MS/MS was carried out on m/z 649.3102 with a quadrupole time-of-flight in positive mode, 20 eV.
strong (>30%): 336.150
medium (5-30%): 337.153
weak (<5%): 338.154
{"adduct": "[2M+Na]+", "formula": "C15H21F2N3O2"}
